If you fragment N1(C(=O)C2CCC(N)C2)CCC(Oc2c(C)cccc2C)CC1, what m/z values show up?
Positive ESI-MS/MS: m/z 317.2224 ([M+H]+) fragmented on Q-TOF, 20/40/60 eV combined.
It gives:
+++, > 30 %: 317.2228 [C19H29N2O2+] 206.1548 [C13H20NO+] 84.0809 [C5H10N+]
++, 5–30 %: 112.0762 [C6H10NO+] 69.0701 [C5H9+] 67.0544 [C5H7+]
+, ≤ 5 %: 300.1965 [C19H26NO2+] 178.1236 [C11H16NO+]
Ion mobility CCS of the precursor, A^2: 185.8
